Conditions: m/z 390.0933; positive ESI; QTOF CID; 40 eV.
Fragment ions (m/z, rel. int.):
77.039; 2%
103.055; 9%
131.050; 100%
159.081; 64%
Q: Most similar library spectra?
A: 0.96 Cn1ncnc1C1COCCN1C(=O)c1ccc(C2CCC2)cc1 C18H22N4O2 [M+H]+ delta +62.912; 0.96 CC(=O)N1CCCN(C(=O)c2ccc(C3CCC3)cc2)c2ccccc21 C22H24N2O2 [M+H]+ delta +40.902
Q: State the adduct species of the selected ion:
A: [M+H]+
Q: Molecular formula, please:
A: C20H20ClNO3S
Q: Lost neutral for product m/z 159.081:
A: C9H10ClNO2S
Q: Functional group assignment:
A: amide; sulfone; benzene ring; aryl chloride
Q: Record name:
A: N-(5-chloro-1,1-dioxo-2,3-dihydro-1lambda6-benzothiophen-3-yl)-4-cyclobutyl-N-methylbenzamide
Q: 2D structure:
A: CN(C(=O)c1ccc(C2CCC2)cc1)C1CS(=O)(=O)c2ccc(Cl)cc21
